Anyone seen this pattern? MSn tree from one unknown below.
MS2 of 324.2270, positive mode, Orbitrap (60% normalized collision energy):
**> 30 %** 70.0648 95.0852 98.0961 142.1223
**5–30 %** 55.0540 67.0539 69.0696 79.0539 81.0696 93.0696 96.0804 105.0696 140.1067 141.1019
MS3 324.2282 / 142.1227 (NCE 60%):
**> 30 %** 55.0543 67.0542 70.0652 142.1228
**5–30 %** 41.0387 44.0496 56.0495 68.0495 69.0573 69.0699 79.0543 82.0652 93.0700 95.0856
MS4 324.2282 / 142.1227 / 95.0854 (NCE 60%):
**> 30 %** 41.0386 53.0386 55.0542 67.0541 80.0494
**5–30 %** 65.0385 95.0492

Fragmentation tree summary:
C17H30N3O3+, minus C9H14N2O2 gives C8H16NO+, minus CH5NO gives C7H11+
Q: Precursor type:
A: [M+H]+
Q: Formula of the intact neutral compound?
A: C17H29N3O3
Q: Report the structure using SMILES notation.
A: CC(=O)N1CCC(NC(=O)N2CCC(C3CCOC3)C2)C(C)C1
